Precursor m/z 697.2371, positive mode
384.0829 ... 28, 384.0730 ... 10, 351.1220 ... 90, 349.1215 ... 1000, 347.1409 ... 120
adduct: [2M+H]+
neutral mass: 348.1144
formula: C17H20N2O4S
fragments: 349.1215 C17H21N2O4S+
instrument: Bruker timsTOF Pro 2
collision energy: 20 eV
ccs: 270.9
